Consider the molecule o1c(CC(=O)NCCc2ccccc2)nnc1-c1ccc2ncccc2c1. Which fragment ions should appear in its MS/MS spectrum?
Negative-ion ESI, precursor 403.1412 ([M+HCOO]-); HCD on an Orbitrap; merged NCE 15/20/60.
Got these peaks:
M/Z,rel. int.,Annotation
41.9980,9,CNO-
44.9977,8,
83.0245,4,C3H3N2O-
128.0499,4,C9H6N-
140.0498,19,
168.0559,4,C10H6N3-
187.0868,3,
210.0667,4,C12H8N3O-
357.1357,100,C21H17N4O2-
